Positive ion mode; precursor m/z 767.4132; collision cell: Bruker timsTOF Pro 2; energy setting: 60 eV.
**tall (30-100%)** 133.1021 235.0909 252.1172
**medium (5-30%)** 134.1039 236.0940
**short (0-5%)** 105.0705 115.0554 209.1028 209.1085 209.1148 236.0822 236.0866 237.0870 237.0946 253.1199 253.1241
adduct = [2M+H]+
formula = C22H29N3OS
groups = urea, benzene ring, piperidine, thiazole
smiles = C(=O)(NC(C)c1ccc(C)c(C)c1)N1CCC(c2nc3c(s2)CCC3)CC1
